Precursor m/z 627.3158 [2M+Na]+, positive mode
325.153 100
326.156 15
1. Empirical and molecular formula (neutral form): C17H22N2O3
2. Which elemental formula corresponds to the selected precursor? C34H44N4NaO6+
3. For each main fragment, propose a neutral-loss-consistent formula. 325.153 C17H22N2NaO3+
4. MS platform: Bruker timsTOF Pro 2
5. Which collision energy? 20 eV
6. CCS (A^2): 253.0
